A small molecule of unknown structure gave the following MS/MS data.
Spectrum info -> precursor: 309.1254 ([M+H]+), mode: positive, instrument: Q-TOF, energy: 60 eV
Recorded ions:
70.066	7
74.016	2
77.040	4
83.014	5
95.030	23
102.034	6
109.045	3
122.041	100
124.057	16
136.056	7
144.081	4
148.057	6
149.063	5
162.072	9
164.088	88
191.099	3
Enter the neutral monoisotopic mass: 308.1172
The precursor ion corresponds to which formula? C15H18FN2O4+
For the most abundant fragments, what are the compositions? 164.088 C10H11FN+; 162.072 C10H9FN+; 148.057 C9H7FN+; 136.056 C8H7FN+; 124.057 C7H7FN+; 122.041 C7H5FN+; 95.030 C6H4F+; 70.066 C4H8N+
Composition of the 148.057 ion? C9H7FN+
Neutral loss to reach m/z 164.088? C5H7NO4
What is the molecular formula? C15H17FN2O4
Sum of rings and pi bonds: 8
Substructure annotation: carboxylic acid, amide, lactam, benzene ring, aryl fluoride
Q: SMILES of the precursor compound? CC(C(=O)O)C(=O)NC1CCCN(c2ccccc2F)C1=O
